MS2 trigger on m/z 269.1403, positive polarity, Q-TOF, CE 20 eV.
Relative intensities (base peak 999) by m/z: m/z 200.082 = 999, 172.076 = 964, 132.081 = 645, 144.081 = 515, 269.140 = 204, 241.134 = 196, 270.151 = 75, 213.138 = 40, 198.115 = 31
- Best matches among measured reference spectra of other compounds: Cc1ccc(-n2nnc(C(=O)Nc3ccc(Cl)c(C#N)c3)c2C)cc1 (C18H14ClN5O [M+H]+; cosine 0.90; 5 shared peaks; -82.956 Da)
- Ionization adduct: [M+H-H2O]+
- Monoisotopic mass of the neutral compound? 286.1430
- State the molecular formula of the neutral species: C15H18N4O2
- Candidate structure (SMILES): CC(C)N1CC(=O)N(CCc2cn3ccccc3n2)C1=O
